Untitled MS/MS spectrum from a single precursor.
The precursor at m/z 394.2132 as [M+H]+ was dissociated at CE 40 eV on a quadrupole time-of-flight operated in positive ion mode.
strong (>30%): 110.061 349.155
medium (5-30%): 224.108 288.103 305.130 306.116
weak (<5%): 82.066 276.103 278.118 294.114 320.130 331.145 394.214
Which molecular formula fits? C23H27N3O3. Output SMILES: CN(C)CCN1CC(C(=O)Nc2cccc(-c3ccc4c(c3)CCO4)c2)CC1=O.
